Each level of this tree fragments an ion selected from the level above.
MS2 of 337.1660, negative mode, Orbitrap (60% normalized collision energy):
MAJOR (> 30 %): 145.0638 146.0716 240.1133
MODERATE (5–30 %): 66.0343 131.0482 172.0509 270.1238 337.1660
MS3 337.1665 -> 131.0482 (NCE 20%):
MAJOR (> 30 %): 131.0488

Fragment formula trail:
C19H21N4O2- -(C12H16NO2)-> C7H5N3-
- Ion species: [M-H]-
- Which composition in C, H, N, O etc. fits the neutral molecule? C19H22N4O2
- Give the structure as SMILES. Cc1nc2ccc(NC(=O)CC3(n4cccc4)CCOCC3)cc2[nH]1
